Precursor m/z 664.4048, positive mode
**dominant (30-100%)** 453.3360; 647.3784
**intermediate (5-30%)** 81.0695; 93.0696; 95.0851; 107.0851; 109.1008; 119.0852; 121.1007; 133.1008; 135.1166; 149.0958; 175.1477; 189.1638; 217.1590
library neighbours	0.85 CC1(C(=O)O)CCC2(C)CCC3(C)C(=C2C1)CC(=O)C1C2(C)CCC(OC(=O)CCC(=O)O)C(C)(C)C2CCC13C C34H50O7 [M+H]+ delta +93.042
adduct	[M+NH4]+
formula	C36H54O10
fragments	647.3784 C36H55O10+, 453.3360 C30H45O3+, 95.0851 C7H11+
class	Lipids and lipid-like molecules > Prenol lipids
np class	Terpenoids > Triterpenoids
groups	carboxylic acid, ketone, alcohol, glycoside
smiles	CC1(C(=O)O)CCC2(C)CCC3(C)C(=CC(=O)C4C5(C)CCC(OC6OC(C(=O)O)C(O)C(O)C6O)C(C)(C)C5CCC43C)C2C1
name	Monoglucuronylglycyrrhetinic acid
main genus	Glycyrrhiza
instrument	Orbitrap ID-X
collision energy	NCE 15/20/60 merged
